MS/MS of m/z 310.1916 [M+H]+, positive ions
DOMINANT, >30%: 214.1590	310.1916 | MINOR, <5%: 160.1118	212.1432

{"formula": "C19H23N3O", "precursor_ion": "C19H24N3O+", "fragments": "214.1590 C15H20N+, 212.1432 C15H18N+, 160.1118 C11H14N+", "groups": "tertiary amine; benzene ring; piperidine; pyrimidine", "smiles": "c1cnc(OCC2CCCN(C3Cc4ccccc4C3)C2)nc1", "instrument": "Orbitrap ID-X", "collision_energy": "20% (normalized)"}
